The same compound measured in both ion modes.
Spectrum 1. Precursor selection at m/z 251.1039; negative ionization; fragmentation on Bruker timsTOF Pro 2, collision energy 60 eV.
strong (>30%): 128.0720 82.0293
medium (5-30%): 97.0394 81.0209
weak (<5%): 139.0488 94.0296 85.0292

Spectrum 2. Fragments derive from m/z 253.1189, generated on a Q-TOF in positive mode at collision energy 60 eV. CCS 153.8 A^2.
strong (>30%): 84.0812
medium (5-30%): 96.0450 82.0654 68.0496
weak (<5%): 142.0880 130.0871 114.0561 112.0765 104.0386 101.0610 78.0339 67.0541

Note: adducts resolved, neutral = 252.1112 from 251.1039 as [M-H]-; 252.1116 from 253.1189 as [M+H]+.
Formula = C12H16N2O4
Fragments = from the [M-H]- precursor, 128.0720 C6H10NO2-; 97.0394 C4H5N2O-; 94.0296 C5H4NO-; 82.0293 C4H4NO-
Smiles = Cc1cc(CC(=O)N2CCC(C)(C(=O)O)C2)no1
